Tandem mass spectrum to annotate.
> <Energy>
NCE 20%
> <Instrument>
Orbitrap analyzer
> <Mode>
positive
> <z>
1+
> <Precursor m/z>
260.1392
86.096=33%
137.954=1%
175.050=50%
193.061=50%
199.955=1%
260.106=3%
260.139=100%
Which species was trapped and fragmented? [M+H]+
Which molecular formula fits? C14H17N3O2
Identify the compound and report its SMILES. COc1cccc2c(C(=O)N3CCCCC3)n[nH]c12
